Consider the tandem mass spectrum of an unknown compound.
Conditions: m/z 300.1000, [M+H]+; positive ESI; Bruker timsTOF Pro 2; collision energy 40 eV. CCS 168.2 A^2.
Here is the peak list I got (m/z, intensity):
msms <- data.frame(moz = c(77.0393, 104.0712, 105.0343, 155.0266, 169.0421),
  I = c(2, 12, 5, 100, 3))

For [M+H]+ the neutral molecule weighs 300.1000 - 1.0073 = 299.0927.
Formula: C14H18ClNO4, +1.0 ppm, RDBE 6 (one of 42 candidates at 10 ppm).
Fragment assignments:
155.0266 C8H8ClO+, loss of C6H11NO3
105.0343 C7H5O+, loss of C7H14ClNO3
104.0712 C4H10NO2+, loss of C10H9ClO2
The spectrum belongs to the C14H18ClNO4 compound COc1ccc(CCC(=O)N(C)C(C)C(=O)O)cc1Cl.
